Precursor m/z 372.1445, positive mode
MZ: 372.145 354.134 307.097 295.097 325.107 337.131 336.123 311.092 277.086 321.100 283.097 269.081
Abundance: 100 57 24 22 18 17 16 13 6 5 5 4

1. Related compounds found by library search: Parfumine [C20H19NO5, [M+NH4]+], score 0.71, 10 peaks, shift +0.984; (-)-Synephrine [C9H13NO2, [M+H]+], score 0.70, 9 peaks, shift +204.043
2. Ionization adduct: [M+H]+
3. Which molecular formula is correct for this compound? C20H21NO6
4. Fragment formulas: 354.134 C20H20NO5+, 337.131 C20H19NO4+, 336.123 C20H18NO4+, 325.107 C19H17O5+, 311.092 C18H15O5+, 307.097 C19H15O4+, 295.097 C18H15O4+, 277.086 C18H13O3+
5. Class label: Organoheterocyclic compounds / Tetrahydroisoquinolines
6. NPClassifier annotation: Alkaloids > Tyrosine alkaloids
7. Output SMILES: [N+]1(C)([O-])CCc2cc(OC)c(O)cc2C12Cc1ccc3c(c1C2O)OCO3
8. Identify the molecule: Fumaritine N-oxide
9. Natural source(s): Fumaria vaillantii, Fumaria sepium, Fumaria officinalis, among others
10. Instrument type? Orbitrap ID-X
11. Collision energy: 20% (normalized)
